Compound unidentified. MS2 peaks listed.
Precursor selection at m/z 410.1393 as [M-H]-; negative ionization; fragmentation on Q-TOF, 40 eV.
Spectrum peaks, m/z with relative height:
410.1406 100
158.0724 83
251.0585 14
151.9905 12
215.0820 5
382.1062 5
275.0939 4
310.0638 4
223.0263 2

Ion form [M-H]-; neutral M computed as 410.1393 + 1.0073 = 411.1466.
formula_candidates=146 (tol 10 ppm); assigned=C21H22ClN5O2; error=+0.9 ppm; rdbe=13
Major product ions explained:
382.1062 C19H17ClN5O2-, loss of ethylene (C2H4)
275.0939 C16H11N4O-, loss of C5H10ClNO
251.0585 C12H12ClN2O2-, loss of C9H9N3
215.0820 C12H11N2O2-, loss of C9H10ClN3
158.0724 C9H8N3-, loss of C12H13ClN2O2
151.9905 C7H3ClNO-, loss of C14H18N4O
Give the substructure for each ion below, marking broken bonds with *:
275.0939 *c1ccc(NC(=O)c2cncc(-c3cnn(C)c3)c2)cc1*
251.0585 *C(=O)Nc1ccc(C(=O)N(CC)CC)c(Cl)c1
215.0820 *C(=O)Nc1ccc(C(=O)N(CC)CC)c(*)c1
158.0724 *c1cncc(-c2cnn(C)c2)c1
Our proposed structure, CCN(CC)C(=O)c1ccc(NC(=O)c2cncc(-c3cnn(C)c3)c2)cc1Cl, matches the formula C21H22ClN5O2.
